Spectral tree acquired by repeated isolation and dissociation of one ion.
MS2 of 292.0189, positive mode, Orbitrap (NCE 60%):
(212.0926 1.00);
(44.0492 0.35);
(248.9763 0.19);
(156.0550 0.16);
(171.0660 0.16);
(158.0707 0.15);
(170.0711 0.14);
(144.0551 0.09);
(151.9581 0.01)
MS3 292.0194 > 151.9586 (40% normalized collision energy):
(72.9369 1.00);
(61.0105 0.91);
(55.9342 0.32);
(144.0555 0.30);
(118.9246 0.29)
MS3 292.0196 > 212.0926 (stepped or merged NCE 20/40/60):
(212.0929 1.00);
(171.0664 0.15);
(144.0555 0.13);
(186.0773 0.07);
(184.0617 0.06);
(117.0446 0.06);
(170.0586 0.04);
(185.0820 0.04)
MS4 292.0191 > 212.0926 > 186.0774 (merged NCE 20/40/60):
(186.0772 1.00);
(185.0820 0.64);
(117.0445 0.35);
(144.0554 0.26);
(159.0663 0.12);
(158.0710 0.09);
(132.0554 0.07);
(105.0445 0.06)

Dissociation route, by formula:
C11H11BrN5+ -(BrH)-> C11H10N5+ -(C2H2)-> C9H8N5+
Question: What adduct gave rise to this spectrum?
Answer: [M+H]+
Question: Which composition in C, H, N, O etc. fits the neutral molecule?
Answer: C11H10BrN5
Question: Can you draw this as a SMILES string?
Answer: Brc1c(NC2=NCCN2)ccc2nccnc12
Question: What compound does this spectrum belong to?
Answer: brimonidine
